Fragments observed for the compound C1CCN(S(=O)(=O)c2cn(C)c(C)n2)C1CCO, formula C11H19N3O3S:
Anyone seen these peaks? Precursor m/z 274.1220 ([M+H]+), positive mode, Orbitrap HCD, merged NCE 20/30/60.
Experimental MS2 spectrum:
data = [(42.0337, 33, "C2H4N+"), (81.0697, 18, "C6H9+"), (176.0490, 21, "C5H10N3O2S+"), (177.0329, 43), (188.0489, 24, "C6H10N3O2S+"), (228.0803, 25, "C9H14N3O2S+"), (256.1115, 16, "C11H18N3O2S+"), (274.1222, 100, "C11H20N3O3S+")]
